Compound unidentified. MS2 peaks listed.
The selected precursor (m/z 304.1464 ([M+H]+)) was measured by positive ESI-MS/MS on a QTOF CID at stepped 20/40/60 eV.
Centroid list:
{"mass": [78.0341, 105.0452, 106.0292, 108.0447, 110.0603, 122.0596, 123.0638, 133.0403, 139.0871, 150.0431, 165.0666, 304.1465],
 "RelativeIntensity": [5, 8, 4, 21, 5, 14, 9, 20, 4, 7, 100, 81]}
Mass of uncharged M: 303.1383
Identify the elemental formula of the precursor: C16H19FN3O2+
Determine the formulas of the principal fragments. 165.0666 C8H9N2O2+, 122.0596 C7H8NO+, 108.0447 C6H6NO+
What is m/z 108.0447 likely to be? C6H6NO+
What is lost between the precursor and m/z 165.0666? C8H10FN
Molecular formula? C16H18FN3O2
Compute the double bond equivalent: 9
Groups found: methoxy; urea; benzene ring; pyridine; aryl fluoride
What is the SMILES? COc1ccc(CNC(=O)NCCc2ccccc2F)cn1
